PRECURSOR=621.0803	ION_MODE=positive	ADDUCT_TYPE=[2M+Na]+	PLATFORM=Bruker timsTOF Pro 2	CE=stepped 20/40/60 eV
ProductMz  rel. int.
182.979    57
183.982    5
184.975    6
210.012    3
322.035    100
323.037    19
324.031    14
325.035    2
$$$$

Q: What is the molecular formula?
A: C13H14FNO2S2
